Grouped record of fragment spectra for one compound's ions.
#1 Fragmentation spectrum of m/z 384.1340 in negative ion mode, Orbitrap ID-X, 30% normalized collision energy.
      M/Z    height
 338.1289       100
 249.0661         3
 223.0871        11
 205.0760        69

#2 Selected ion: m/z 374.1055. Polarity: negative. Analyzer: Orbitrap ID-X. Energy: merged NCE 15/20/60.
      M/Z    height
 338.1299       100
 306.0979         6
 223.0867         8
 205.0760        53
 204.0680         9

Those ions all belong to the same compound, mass 339.1358 from 384.1340 as [M+HCOO]-, 339.1361 from 374.1055 as [M+Cl]-.
1. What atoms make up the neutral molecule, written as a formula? C22H17N3O
2. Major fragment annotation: from the [M+HCOO]- precursor, 338.1289 C22H16N3O-; 205.0760 C14H9N2-
3. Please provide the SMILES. Cc1cccc(NC(=O)c2cc(-c3ccncc3)nc3ccccc23)c1
